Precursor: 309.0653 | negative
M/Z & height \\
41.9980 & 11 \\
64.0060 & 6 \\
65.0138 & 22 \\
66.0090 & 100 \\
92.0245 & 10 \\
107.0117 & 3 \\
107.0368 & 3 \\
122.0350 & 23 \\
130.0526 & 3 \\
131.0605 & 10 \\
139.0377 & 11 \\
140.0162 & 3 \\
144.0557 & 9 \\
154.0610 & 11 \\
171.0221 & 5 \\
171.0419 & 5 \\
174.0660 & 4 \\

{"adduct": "[M-H]-", "neutral_mass": "310.0736", "formula": "C12H14N4O4S", "fragments": "171.0221 C6H7N2O2S-; 154.0610 C6H8N3O2-; 139.0377 C5H5N3O2-; 122.0350 C5H4N3O-; 92.0245 C4H2N3-", "class": "Benzene and substituted derivatives / Benzenesulfonamides", "name": "sulfadimethoxine", "smiles": "COc1cc(NS(=O)(=O)c2ccc(N)cc2)nc(OC)n1", "instrument": "Orbitrap ID-X", "collision_energy": "60% (normalized)"}
